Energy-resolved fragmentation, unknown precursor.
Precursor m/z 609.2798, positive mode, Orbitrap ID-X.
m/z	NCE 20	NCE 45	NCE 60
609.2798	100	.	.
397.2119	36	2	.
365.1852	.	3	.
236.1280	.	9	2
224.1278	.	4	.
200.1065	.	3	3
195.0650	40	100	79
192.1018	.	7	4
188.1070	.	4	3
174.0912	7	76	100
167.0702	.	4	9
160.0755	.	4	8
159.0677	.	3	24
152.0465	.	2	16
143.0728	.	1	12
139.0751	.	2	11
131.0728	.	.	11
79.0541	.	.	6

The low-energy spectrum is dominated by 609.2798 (C33H41N2O9+), the high-energy spectrum by 174.0912 (C11H12NO+).
1. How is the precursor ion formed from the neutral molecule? [M+H]+
2. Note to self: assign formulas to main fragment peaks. 397.2119 C23H29N2O4+; 195.0650 C10H11O4+; 174.0912 C11H12NO+; 159.0677 C10H9NO+; 152.0465 C8H8O3+; 143.0728 C10H9N+; 139.0751 C8H11O2+; 131.0728 C9H9N+
3. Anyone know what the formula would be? C33H40N2O9
4. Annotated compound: reserpine
5. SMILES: COC(=O)C1C2CC3c4[nH]c5cc(OC)ccc5c4CCN3CC2CC(OC(=O)c2cc(OC)c(OC)c(OC)c2)C1OC
6. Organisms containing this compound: Rauvolfia serpentina, Rauvolfia verticillata, Alstonia constricta, Vinca minor and others
